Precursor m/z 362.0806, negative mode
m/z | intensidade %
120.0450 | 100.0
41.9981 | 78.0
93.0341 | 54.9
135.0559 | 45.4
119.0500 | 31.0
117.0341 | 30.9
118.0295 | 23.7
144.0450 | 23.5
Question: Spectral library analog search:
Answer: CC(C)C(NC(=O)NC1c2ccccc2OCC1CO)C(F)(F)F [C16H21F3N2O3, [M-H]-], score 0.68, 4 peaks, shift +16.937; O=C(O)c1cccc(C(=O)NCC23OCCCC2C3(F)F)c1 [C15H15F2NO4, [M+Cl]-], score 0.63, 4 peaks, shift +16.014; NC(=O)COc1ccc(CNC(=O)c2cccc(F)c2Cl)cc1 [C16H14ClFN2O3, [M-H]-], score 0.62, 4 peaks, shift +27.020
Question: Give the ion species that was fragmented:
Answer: [M-H]-
Question: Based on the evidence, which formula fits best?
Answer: C16H17N3O5S
Question: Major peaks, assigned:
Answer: 135.0559 C7H7N2O-, 120.0450 C7H6NO-, 119.0500 C8H7O-, 118.0295 C7H4NO-, 117.0341 C8H5O-, 93.0341 C6H5O-, 41.9981 CNO-
Question: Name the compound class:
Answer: Organoheterocyclic compounds > Lactams > Beta lactams
Question: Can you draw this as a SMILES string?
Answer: CC1=C(C(=O)O)N2C(=O)C(NC(=O)C(N)c3ccc(O)cc3)C2SC1
Question: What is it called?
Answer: cefadroxil
Question: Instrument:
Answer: Orbitrap ID-X
Question: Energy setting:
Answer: NCE 60%
